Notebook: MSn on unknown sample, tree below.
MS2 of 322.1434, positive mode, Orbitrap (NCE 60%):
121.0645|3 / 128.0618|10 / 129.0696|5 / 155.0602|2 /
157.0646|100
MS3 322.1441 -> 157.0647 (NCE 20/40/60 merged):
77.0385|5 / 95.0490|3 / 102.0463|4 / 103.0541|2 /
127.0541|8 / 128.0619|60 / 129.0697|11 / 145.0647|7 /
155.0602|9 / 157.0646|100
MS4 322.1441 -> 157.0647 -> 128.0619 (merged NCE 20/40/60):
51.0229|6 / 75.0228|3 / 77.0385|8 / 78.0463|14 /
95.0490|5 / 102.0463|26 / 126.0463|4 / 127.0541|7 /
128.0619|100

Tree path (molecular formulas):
C20H20NO3+ -(C9H11NO2)-> C11H9O+ -(CHO)-> C10H8+
Question: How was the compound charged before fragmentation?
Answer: [M+H]+
Question: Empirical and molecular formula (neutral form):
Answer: C20H19NO3
Question: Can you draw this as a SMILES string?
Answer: CC(Oc1ccccc1)C(=O)NCc1ccc(-c2ccoc2)cc1
Question: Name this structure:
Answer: N-(4-(furan-3-yl)benzyl)-2-phenoxypropanamide
